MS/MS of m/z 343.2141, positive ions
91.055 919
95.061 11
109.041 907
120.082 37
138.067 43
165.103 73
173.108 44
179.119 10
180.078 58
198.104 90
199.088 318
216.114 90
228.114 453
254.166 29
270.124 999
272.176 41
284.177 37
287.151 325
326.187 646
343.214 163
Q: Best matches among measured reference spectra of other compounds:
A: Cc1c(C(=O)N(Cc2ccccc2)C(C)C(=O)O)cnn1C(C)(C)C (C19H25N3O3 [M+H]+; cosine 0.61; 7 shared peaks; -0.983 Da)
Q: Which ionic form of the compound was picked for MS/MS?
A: [M+H]+
Q: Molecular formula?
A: C19H26N4O2
Q: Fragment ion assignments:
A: 270.124 C15H16N3O2+, 109.041 C5H5N2O+, 91.055 C7H7+
Q: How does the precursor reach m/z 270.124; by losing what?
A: C4H11N
Q: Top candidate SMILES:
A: Cc1cc(C(=O)N(CCC(N)=O)Cc2ccccc2)nn1C(C)(C)C
Q: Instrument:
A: Bruker timsTOF Pro 2
Q: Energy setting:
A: stepped 20/40/60 eV
Q: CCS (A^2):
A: 184.5
